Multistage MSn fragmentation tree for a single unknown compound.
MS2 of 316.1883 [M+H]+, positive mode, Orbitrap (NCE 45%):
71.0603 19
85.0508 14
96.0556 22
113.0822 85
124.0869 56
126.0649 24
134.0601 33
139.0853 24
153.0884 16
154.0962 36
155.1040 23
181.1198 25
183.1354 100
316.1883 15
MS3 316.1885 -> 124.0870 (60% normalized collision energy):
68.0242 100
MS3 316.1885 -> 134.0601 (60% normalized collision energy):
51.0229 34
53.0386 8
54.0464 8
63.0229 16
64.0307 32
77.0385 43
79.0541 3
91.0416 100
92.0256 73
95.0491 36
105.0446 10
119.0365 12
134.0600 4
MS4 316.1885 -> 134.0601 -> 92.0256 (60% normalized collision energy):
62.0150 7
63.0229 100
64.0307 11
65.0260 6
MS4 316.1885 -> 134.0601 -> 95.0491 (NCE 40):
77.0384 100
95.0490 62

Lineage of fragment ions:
C15H22N7O+ -(C7H14N6)-> C8H8NO+ -(C2H4N)-> C6H4O+
C15H22N7O+ -(C7H14N6)-> C8H8NO+ -(C2HN)-> C6H7O+
{"formula": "C15H21N7O", "smiles": "CCNc1nc(NCC)nc(NN=Cc2ccc(OC)cc2)n1"}
